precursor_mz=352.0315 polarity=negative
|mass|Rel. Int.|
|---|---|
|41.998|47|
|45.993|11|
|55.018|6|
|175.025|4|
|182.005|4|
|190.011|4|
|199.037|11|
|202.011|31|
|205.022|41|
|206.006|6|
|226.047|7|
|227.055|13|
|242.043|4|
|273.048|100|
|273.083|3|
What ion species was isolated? [M+Cl]-
Assigned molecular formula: C12H10F3N3O4
Product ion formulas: 273.048 C11H8F3N2O3-, 226.047 C11H7F3NO-, 55.018 C3H3O-, 45.993 NO2-, 41.998 CNO-
Which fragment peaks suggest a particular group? 41.998 = cyanate
Compound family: Imidazolidines
What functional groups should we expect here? imide; nitro; urea; benzene ring; trifluoromethyl
What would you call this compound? nilutamide
Structure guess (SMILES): CC1(C)NC(=O)N(c2ccc([N+](=O)[O-])c(C(F)(F)F)c2)C1=O
MS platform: Orbitrap ID-X
Which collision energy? 60% (normalized)
